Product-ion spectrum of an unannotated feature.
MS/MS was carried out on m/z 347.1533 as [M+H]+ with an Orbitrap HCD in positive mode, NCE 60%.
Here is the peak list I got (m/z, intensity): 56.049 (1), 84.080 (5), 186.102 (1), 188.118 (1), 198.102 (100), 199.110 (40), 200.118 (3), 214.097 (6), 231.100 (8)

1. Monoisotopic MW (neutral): 346.1463
2. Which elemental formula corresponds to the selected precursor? C17H23N4O2S+
3. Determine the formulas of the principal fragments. 199.110 C12H13N3+; 198.102 C12H12N3+; 84.080 C5H10N+
4. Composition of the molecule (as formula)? C17H22N4O2S
5. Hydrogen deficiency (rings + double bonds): 9
6. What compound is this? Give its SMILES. Cc1cc(C)nc(Nc2ccc(S(=O)(=O)N3CCCCC3)cc2)n1
